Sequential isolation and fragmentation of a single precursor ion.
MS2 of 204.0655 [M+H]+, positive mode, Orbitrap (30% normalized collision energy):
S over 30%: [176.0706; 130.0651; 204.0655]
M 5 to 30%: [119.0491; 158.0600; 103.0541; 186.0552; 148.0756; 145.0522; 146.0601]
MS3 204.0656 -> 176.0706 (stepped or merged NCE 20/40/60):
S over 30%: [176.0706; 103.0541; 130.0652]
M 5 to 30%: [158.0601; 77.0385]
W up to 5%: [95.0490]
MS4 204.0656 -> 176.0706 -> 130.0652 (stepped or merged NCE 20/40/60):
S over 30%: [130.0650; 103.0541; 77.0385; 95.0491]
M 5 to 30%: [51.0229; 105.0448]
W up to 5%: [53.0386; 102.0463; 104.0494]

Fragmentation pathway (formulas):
C11H10NO3+ -(CO)-> C10H10NO2+ -(CH2O2)-> C9H8N+
Which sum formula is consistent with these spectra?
C11H9NO3
SMILES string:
Cc1ccc(-c2ocnc2C(=O)O)cc1
